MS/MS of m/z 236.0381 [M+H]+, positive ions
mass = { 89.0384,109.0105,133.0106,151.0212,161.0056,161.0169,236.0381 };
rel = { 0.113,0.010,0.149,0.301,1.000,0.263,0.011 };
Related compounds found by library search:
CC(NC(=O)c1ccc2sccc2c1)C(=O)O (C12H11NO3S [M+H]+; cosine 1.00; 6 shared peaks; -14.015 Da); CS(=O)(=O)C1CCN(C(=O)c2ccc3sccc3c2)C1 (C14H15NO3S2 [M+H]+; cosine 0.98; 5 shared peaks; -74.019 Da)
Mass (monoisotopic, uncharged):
235.0303
Candidate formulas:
C5H8F3NO6 (+1.9 ppm), C11H9NO3S (+2.2 ppm), C6H4F3N5O2 (-3.8 ppm); 8 CHNOPSFCl formulas within 5 ppm
Molecular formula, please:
C11H9NO3S
State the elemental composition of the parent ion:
C11H10NO3S+
Which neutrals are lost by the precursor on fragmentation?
C2H5NO2 (glycine) to 161.0056
Structure, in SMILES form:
O=C(O)CNC(=O)c1ccc2sccc2c1
Instrument:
Orbitrap ID-X
Collision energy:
stepped or merged NCE 15/20/60
